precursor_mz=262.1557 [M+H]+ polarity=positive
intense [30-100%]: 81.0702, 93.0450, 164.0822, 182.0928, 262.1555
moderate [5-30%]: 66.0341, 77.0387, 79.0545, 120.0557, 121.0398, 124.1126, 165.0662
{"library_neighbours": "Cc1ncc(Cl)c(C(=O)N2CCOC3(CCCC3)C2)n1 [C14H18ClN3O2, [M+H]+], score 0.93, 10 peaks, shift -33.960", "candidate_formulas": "C11H20FN3O3 (-1.7 ppm), C14H19N3O2 (+2.7 ppm), C7H16FN9O (+8.6 ppm); 8 CHNOPSFCl formulas within 10 ppm", "formula": "C14H19N3O2", "smiles": "Cc1cnc(C(=O)N2CCOC3(CCCC3)C2)cn1", "name": "9-(5-methylpyrazine-2-carbonyl)-6-oxa-9-azaspiro[4.5]decane", "instrument": "Bruker timsTOF Pro 2", "collision_energy": "stepped 20/40/60 eV", "ccs": "158.9"}
